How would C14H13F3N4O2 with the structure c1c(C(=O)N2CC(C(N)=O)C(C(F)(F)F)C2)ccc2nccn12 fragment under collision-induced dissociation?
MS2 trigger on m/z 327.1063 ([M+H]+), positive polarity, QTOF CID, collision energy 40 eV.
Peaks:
#m/z (Th)|Rel. Int. [%]|label
117.0452|22|C7H5N2+
118.0530|9|C7H6N2+
119.0608|37|C7H7N2+
145.0403|10|
147.0557|100|C8H7N2O+
174.0668|10|
214.0981|9|
327.1072|88|C14H14F3N4O2+
